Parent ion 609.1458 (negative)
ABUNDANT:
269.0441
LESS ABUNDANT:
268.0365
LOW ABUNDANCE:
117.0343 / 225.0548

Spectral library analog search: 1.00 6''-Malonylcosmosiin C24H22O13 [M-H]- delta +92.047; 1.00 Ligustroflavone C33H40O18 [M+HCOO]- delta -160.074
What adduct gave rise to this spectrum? [M+HCOO]-
So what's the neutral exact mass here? 564.1479
Molecular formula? C26H28O14
Label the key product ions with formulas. 268.0365 C15H8O5-
What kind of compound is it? Flavonoids / Flavonoid glycosides
Predicted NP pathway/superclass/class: Shikimates and Phenylpropanoids; Flavonoids
Which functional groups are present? phenol, alcohol, glycoside, benzene ring
Inferred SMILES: O=c1cc(-c2ccc(O)cc2)oc2cc(OC3OC(CO)C(O)C(O)C3OC3OCC(O)(CO)C3O)cc(O)c12
Name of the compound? apiin
Where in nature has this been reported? Petroselinum crispum, Linum salsoloides, Limonium axillare, Lens culinaris and others
MS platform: Orbitrap ID-X
Collision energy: NCE 60
